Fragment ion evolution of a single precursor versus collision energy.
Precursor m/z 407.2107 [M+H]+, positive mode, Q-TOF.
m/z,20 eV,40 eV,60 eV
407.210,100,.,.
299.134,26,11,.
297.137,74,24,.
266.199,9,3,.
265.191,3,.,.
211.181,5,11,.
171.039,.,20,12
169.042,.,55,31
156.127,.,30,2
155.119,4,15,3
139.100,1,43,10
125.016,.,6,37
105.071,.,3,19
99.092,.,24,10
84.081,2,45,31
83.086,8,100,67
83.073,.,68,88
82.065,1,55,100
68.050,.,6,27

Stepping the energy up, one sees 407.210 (C22H32ClN2O3+) lose its lead to 82.065 (C5H8N+).
fragments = 297.137 C15H22ClN2O2+; 211.181 C12H23N2O+; 169.042 C9H10ClO+; 156.127 C8H16N2O+; 155.119 C8H15N2O+; 139.100 C8H13NO+; 125.016 C7H6Cl+; 105.071 C8H9+
formula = C22H31ClN2O3
smiles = Cc1cc(Cl)ccc1OC(C)C(=O)N1CCC(NC(=O)C2CCCCC2)CC1
